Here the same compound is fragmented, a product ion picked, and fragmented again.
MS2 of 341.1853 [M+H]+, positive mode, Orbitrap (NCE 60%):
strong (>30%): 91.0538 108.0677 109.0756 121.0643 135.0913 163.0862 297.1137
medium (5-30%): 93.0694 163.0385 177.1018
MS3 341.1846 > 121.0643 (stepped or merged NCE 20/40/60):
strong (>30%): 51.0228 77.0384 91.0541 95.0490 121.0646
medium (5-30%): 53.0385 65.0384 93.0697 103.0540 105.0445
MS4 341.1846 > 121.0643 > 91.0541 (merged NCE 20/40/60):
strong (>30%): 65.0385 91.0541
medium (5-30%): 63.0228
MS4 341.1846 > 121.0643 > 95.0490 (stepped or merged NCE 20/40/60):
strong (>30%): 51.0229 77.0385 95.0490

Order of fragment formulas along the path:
C20H25N2O3+ -(C12H16N2O2)-> C8H9O+ -(CH2O)-> C7H7+
C20H25N2O3+ -(C12H16N2O2)-> C8H9O+ -(C2H2)-> C6H7O+
{"formula": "C20H24N2O3", "smiles": "CC(=O)Nc1cccc(NC(=O)C(C)Oc2ccc(C(C)C)cc2)c1", "name": "N-[3-(acetylamino)phenyl]-2-(4-isopropylphenoxy)propanamide"}
